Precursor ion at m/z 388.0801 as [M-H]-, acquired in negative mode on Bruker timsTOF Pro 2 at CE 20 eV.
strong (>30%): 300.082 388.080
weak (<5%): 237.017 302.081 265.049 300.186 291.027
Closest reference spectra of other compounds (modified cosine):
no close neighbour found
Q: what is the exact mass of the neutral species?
389.0868
Which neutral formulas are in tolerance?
C14H16FN3O9 (+0.8 ppm), C18H19N3O3S2 (+1.5 ppm), C17H24ClNO3S2 (-3.2 ppm), C17H18ClF2NO5 (+8.3 ppm), C20H15ClF3N3 (-8.4 ppm); 160 CHNOPSFCl formulas within 10 ppm
Chemical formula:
C18H19N3O3S2
Peak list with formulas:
265.049 C12H13N2OS2-; 237.017 C10H9N2OS2-
Annotated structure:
CC(Sc1nc2sc3c(c2c(=O)[nH]1)CCCC3)C(=O)NCc1ccco1
